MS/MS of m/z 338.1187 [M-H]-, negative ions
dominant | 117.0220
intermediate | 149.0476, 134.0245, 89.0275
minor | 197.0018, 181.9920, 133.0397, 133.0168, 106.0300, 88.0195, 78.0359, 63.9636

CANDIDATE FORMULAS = C15H21N3O4S (+2.1 ppm), C15H24ClF2NOS (+7.2 ppm), C13H20F3N3O2S (+9.3 ppm); 60 CHNOPSFCl formulas within 10 ppm
FORMULA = C15H21N3O4S
FRAGMENTS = 134.0245 C7H4NO2-; 117.0220 C7H3NO-; 89.0275 C6H3N-
SMILES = COC(=O)Nc1ccc(S(=O)(=O)N(C2CC2)C2CCNC2)cc1
NAME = methyl N-{4-[cyclopropyl(pyrrolidin-3-yl)sulfamoyl]phenyl}carbamate
INSTRUMENT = Bruker timsTOF Pro 2
COLLISION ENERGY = 60 eV
CCS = 181.1
